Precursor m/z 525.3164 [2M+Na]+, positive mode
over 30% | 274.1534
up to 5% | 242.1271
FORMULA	C13H21N3O2
RDBE	5
SMILES	COC1(CNC(=O)c2cc[nH]n2)CCC(C)CC1
INSTRUMENT	Bruker timsTOF Pro 2
COLLISION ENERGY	20/40/60 eV combined
CCS	235.6
